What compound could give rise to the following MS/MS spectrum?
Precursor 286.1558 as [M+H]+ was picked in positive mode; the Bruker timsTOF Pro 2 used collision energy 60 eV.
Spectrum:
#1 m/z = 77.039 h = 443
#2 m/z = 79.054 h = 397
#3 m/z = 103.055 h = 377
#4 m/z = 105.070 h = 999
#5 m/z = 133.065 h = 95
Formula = C16H19N3O2
Smiles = Cc1noc(C2CCN(C(=O)c3cccc(C)c3C)C2)n1
